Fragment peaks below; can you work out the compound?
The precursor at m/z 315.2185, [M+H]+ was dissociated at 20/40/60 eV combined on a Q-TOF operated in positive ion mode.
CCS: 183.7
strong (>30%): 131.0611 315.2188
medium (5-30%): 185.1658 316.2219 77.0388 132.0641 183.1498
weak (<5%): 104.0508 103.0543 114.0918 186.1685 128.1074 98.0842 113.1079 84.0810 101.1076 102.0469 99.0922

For [M+H]+ the neutral molecule weighs 315.2185 - 1.0073 = 314.2112.
For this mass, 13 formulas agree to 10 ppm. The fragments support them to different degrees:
C18H26N4O +1.8 ppm, 86%
C15H27FN4O2 -1.8 ppm, 36%
C16H31N2O2P -3.5 ppm, 28%
C11H23FN10 +6.7 ppm, 30%
C15H30N4OS -8.9 ppm, 27%
The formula C18H26N4O best accounts for the observed fragments, at +1.8 ppm and RDBE 8.
Product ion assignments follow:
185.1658 C10H21N2O+, loss of C8H6N2
183.1498 C10H19N2O+, loss of C8H8N2
131.0611 C8H7N2+, loss of C10H20N2O
77.0388 C6H5+, loss of C12H22N4O; phenyl
Rough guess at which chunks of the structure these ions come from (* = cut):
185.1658 *N1CCN(C2CCOCC2)CC1C
183.1498 *N1CCN(C2CCOCC2)CC1C
131.0611 *Cc1ccc2cn[nH]c2c1
Identified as 6-{[(2S)-2-methyl-4-(oxan-4-yl)piperazin-1-yl]methyl}-1H-indazole (C18H26N4O); SMILES: CC1CN(C2CCOCC2)CCN1Cc1ccc2cn[nH]c2c1
